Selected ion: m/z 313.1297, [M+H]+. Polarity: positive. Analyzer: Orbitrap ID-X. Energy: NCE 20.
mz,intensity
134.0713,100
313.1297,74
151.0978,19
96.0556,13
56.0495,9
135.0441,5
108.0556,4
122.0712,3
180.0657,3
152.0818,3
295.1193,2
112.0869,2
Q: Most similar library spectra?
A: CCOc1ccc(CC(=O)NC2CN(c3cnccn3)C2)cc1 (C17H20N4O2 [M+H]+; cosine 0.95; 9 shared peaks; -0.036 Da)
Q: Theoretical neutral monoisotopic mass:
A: 312.1222
Q: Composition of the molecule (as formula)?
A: C16H16N4O3
Q: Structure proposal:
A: O=C(Cc1ccc2c(c1)OCO2)N1CC(Nc2ccncn2)C1
